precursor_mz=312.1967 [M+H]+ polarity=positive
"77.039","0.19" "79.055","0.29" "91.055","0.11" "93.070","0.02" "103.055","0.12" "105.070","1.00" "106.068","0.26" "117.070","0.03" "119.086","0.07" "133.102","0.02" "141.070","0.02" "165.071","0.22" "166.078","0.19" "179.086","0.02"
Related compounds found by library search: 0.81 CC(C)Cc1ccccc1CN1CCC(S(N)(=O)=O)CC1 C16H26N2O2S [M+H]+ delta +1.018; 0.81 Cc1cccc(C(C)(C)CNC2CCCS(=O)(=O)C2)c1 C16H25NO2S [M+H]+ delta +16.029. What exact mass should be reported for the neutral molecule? 311.1885. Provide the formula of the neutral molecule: C20H25NO2. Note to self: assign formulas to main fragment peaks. 119.086 C9H11+; 105.070 C8H9+; 103.055 C8H7+; 91.055 C7H7+; 79.055 C6H7+; 77.039 C6H5+. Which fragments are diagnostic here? 91.055 = benzyl/tropylium, 77.039 = phenyl. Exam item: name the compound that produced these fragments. 2-methoxy-N-[2-methyl-2-(3-methylphenyl)propyl]-2-phenylacetamide. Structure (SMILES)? COC(C(=O)NCC(C)(C)c1cccc(C)c1)c1ccccc1. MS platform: Bruker timsTOF Pro 2. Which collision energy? 60 eV.
